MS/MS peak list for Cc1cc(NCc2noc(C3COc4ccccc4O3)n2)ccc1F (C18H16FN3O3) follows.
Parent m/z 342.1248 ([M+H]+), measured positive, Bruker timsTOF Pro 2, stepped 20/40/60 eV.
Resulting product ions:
+++ [> 30 %] | 138.072 [C8H9FN+] 163.067 342.125 [C18H17FN3O3+] 327.102 [C17H14FN3O3+] 136.056 [C8H7FN+] 135.045 164.064 [C8H7FN3+] 109.045 [C7H6F+]
++ [5–30 %] | 180.094 [C9H11FN3+] 151.067 219.081 218.074 [C11H9FN3O+] 107.050 [C7H7O+] 204.094 [C11H11FN3+] 208.089 [C10H11FN3O+]
CCS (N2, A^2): 181.6
